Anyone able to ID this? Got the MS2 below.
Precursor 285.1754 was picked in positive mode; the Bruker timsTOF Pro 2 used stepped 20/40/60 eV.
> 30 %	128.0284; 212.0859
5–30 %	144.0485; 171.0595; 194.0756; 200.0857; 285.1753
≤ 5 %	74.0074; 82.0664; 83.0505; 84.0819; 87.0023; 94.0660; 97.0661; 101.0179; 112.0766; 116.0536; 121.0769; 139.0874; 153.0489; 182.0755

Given [M+H]+, one obtains M = 285.1754 - 1.0073 = 284.1681 Da.
10 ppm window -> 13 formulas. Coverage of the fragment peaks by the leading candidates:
C13H24N4OS +3.7 ppm, 100%
C11H26FN2O3P +5.7 ppm, 90%
C14H25N2O2P +9.7 ppm, 91%
m/z 87.0023 is explained by C13H24N4OS as C2H3N2S+; no subformula of C14H25N2O2P matches it.
Final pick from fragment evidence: C13H24N4OS, at +3.7 ppm, RDBE 4.
Breaking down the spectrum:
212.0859 C9H14N3OS+, loss of C4H11N
200.0857 C8H14N3OS+, loss of C5H11N
194.0756 C9H12N3S+, loss of C4H13NO
139.0874 C7H11N2O+, loss of C6H14N2S
128.0284 C4H6N3S+, loss of C9H19NO
87.0023 C2H3N2S+, loss of C11H22N2O
ID: Cc1nsc(N2CCC(CO)(NCC(C)C)CC2)n1  FORMULA: C13H24N4OS
